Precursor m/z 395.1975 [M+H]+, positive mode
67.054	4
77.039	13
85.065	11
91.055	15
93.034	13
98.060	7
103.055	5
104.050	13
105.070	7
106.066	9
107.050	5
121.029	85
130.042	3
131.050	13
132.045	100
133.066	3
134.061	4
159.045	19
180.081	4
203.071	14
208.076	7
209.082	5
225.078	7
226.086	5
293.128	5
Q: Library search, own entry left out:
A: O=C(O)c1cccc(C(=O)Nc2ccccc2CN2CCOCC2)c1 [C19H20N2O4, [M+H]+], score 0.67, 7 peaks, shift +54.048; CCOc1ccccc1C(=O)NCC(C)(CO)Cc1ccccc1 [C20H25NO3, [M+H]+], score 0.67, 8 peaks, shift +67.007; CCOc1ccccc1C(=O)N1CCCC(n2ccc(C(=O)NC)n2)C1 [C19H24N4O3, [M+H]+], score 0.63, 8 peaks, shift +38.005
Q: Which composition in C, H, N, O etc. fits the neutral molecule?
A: C23H26N2O4
Q: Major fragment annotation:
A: 203.071 C12H11O3+, 159.045 C10H7O2+, 132.045 C8H6NO+, 131.050 C9H7O+, 121.029 C7H5O2+, 93.034 C6H5O+, 91.055 C7H7+, 77.039 C6H5+
Q: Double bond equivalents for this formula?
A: 12
Q: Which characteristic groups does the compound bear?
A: amide, lactam, benzene ring
Q: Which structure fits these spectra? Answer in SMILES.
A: C1CC(=O)N(Cc2cccc(NC(=O)c3ccc(OCC4CCCO4)cc3)c2)C1
Q: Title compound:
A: 4-[(oxolan-2-yl)methoxy]-N-{3-[(2-oxopyrrolidin-1-yl)methyl]phenyl}benzamide
Q: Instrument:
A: Bruker timsTOF Pro 2
Q: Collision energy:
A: 60 eV
Q: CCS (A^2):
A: 204.5
